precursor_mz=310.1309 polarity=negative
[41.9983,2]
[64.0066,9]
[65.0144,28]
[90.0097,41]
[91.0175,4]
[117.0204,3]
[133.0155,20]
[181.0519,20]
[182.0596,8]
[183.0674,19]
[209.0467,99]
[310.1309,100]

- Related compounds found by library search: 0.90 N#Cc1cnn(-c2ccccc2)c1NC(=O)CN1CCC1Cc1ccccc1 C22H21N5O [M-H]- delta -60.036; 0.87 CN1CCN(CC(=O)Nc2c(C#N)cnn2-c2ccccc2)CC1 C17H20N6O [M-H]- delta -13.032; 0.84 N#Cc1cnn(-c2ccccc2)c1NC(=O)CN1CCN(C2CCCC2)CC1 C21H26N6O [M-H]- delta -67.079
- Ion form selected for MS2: [M-H]-
- Formula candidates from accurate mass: C16H17N5O2 (-0.2 ppm), C12H22FNO7 (+0.5 ppm), C13H23F2NO3S (+4.8 ppm); 14 CHNOPSFCl formulas within 5 ppm
- Predicted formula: C16H17N5O2
- Label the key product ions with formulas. 209.0467 C11H5N4O-, 90.0097 C4N3-, 65.0144 C3HN2-
- What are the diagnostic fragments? 41.9983 = cyanate
- Ring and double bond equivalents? 11
- Annotated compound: N-(4-cyano-2-phenylpyrazol-3-yl)-2-morpholin-4-ylacetamide
- Canonical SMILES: C1COCCN1CC(=O)Nc1c(C#N)cnn1-c1ccccc1
- Instrument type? Orbitrap ID-X, MSn scans merged into one pseudo-MS2
- Collision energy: stepped or merged NCE 20/40/60
